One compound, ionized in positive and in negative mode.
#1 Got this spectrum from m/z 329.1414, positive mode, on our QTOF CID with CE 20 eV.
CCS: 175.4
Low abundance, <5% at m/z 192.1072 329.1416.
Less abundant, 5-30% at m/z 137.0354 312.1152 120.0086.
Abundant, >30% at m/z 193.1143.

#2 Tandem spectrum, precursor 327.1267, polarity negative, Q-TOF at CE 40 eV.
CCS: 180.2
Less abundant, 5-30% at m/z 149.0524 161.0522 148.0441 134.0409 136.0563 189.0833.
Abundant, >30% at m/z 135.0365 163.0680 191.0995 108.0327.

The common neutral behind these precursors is 328.1341 from 329.1414 as [M+H]+, 328.1340 from 327.1267 as [M-H]-.
Which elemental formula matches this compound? C17H17FN4O2. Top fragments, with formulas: from the [M+H]+ precursor, 312.1152 C17H15FN3O2+; 193.1143 C11H14FN2+; 192.1072 C11H13FN2+; 137.0354 C6H5N2O2+; 120.0086 C6H2NO2+. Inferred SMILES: NC(=O)c1ccc(C(=O)N2CCN(C3CC3)c3ccc(F)cc32)[nH]1.
